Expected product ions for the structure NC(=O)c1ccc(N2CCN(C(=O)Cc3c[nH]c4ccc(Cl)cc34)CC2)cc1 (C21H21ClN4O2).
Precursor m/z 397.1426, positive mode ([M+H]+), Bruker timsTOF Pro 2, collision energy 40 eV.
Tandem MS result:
mz = [164.026, 206.129, 189.103, 380.117, 163.123, 120.081, 163.087, 261.080, 146.060, 128.050];
ab = [100, 55, 36, 23, 19, 10, 9, 5, 4, 2];
CCS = 184.3
